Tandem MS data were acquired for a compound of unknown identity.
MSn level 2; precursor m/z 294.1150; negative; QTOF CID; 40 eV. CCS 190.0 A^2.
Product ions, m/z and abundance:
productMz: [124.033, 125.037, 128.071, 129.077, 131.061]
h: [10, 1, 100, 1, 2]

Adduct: [M-H]-
Neutral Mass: 295.1220
Precursor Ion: C15H17FNO4-
Fragments: 128.071 C6H10NO2-, 124.033 C7H5FO-
Formula: C15H18FNO4
Rdbe: 7
Groups: carboxylic acid, amide, methoxy, benzene ring, piperidine, aryl fluoride
Smiles: COc1ccc(CC(=O)N2CCCC(C(=O)O)C2)cc1F
